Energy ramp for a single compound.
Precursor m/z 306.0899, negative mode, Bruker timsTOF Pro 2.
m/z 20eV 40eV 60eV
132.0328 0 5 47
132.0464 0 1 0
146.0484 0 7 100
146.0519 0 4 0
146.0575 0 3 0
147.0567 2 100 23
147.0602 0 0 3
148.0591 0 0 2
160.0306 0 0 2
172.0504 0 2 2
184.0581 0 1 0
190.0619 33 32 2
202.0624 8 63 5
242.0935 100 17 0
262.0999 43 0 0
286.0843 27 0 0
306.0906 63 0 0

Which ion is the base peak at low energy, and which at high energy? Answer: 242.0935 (C13H12N3O2-) and 146.0484 (C8H6N2O-), respectively.
- Adduct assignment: [M-H]-
- Major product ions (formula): 286.0843 C14H12N3O4-; 262.0999 C13H13FN3O2-; 242.0935 C13H12N3O2-; 202.0624 C10H8N3O2-; 190.0619 C9H8N3O2-; 147.0567 C8H7N2O-; 146.0484 C8H6N2O-; 132.0328 C7H4N2O-
- Assigned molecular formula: C14H14FN3O4
- Best-matching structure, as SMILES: Cn1c(=O)[nH]c2ccc(C(=O)N3CCC(F)(C(=O)O)C3)cc21
- Best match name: 3-fluoro-1-(3-methyl-2-oxo-2,3-dihydro-1H-1,3-benzodiazole-5-carbonyl)pyrrolidine-3-carboxylic acid
